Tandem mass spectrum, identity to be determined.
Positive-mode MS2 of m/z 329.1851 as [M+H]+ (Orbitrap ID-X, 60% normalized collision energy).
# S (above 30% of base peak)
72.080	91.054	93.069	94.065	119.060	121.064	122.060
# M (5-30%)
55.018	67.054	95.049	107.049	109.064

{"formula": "C19H24N2O3", "smiles": "Cc1ccc(OCC(=O)NCC(c2ccco2)N2CCCC2)cc1"}
